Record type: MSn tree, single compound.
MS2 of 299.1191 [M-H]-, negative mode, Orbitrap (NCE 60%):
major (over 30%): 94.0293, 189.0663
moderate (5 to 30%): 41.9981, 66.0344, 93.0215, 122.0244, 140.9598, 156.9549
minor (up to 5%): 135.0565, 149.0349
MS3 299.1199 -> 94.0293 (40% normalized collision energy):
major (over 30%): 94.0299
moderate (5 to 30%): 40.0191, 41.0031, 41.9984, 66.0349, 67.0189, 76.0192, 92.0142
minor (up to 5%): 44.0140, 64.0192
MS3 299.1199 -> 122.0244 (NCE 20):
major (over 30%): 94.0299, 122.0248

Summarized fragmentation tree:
C17H16FN2O2- -(C12H12FNO)-> C5H4NO-
C17H16FN2O2- -(C11H12FN)-> C6H4NO2-
FORMULA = C17H17FN2O2
SMILES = O=C(c1cc[nH]c(=O)c1)N1CCC(Cc2ccc(F)cc2)C1
